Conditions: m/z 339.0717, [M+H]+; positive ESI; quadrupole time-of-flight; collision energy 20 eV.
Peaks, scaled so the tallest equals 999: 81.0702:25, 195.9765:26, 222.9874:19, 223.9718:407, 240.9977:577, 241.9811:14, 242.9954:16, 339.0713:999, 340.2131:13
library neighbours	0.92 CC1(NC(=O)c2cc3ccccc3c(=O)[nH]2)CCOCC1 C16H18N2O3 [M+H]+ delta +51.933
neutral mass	338.0630
formula	C15H19BrN2O2
smiles	C1(C(CO)NC(=O)c2cc(Br)cnc2C2CC2)CCC1
name	5-bromo-N-(1-cyclobutyl-2-hydroxyethyl)-2-cyclopropylpyridine-3-carboxamide
